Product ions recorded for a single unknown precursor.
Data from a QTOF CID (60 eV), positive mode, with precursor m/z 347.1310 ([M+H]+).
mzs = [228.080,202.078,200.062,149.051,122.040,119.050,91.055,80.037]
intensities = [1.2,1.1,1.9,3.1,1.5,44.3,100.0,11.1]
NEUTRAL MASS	346.1230
PRECURSOR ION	C20H16FN4O+
FRAGMENTS	119.050 C8H7O+; 91.055 C7H7+
FORMULA	C20H15FN4O
RDBE	15
GROUPS	amide; benzene ring; imidazole; pyrimidine; aryl fluoride
SMILES	Cc1ccc(C(=O)Nc2c(-c3ccc(F)cc3)nc3ncccn23)cc1
